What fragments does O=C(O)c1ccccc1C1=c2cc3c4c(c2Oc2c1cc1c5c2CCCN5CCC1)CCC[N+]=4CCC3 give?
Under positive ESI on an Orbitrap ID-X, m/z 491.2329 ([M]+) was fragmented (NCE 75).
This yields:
  391.1821[0.095]
  419.2138[0.156]
  435.1723[0.090]
  447.2446[0.072]
  462.1964[0.064]
  463.2037[0.702]
  475.2030[0.054]
  491.2346[1.000]
